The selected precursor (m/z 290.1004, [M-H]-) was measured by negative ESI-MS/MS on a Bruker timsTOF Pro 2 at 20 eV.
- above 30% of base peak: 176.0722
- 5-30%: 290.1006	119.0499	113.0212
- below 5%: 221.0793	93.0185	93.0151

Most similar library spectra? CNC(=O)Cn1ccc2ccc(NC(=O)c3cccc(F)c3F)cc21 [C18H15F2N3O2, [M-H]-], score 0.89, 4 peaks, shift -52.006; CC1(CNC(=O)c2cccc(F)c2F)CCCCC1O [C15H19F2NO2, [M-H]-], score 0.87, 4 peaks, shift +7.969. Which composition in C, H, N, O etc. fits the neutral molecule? C16H15F2NO2. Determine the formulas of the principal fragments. 176.0722 C10H10NO2-; 119.0499 C8H7O-; 113.0212 C6H3F2-; 93.0151 C6H2F-. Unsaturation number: 9. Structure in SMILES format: O=C(NCCCc1ccc(O)cc1)c1ccc(F)cc1F. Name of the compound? 2,4-difluoro-N-[3-(4-hydroxyphenyl)propyl]benzamide.
